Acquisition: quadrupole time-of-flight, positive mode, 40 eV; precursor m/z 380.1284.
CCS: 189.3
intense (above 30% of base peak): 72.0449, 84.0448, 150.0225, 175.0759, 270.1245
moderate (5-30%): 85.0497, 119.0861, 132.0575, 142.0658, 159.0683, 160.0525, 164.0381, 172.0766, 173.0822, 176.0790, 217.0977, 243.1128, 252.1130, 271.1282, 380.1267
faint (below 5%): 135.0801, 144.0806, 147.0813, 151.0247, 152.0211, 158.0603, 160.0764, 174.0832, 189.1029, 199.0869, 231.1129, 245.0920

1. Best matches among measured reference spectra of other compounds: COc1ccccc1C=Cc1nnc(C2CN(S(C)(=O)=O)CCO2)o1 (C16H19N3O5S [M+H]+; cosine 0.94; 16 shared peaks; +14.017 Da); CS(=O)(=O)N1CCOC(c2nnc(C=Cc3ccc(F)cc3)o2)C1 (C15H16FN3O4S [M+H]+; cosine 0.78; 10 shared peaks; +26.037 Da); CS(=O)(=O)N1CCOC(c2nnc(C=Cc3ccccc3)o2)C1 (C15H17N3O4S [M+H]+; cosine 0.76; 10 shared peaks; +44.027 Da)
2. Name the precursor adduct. [M+H]+
3. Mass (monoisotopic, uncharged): 379.1202
4. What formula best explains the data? C17H21N3O5S
5. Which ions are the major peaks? 270.1245 C15H16N3O2+, 150.0225 C4H8NO3S+, 84.0448 C4H6NO+
6. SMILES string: COc1ccc(C)cc1C=Cc1nnc(C2CN(S(C)(=O)=O)CCO2)o1
